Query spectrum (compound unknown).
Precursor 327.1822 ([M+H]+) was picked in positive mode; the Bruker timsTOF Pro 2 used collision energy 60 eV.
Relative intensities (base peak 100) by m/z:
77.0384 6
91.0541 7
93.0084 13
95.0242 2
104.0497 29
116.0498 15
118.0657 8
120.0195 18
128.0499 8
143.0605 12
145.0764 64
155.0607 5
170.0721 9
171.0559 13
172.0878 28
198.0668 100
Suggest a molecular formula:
C18H22N4O2
Q: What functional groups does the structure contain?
urea, benzene ring, pyrimidine
Identified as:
1-[1-(oxan-4-yl)ethyl]-3-(2-phenylpyrimidin-5-yl)urea
In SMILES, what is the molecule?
CC(NC(=O)Nc1cnc(-c2ccccc2)nc1)C1CCOCC1
